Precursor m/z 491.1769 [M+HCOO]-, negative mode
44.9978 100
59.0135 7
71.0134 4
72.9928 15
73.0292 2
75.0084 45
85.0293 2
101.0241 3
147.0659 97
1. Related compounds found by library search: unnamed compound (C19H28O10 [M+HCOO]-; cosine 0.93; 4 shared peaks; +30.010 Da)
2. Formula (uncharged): C20H30O11
3. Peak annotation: 147.0659 C6H11O4-; 75.0084 C2H3O3-; 44.9978 CHO2-
4. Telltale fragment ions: 59.0135 = acetate or sugar cross-ring ion
5. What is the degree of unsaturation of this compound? 6
6. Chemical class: Benzenoids > Benzene and substituted derivatives
7. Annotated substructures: ester, alcohol, methoxy, glycoside, benzene ring
8. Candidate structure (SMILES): CCC(C)(O)C(O)C(=O)OCc1ccc(OC2OC(CO)C(O)C(O)C2O)c(OC)c1
9. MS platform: Orbitrap ID-X
10. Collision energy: NCE 60%
